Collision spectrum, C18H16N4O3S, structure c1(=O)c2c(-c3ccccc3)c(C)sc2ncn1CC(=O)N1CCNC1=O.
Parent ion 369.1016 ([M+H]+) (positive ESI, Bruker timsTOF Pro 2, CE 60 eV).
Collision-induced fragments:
127.051	98
171.027	70
192.069	45
198.038	64
200.053	60
224.041	66
225.049	100
227.062	100
CCS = 190.0
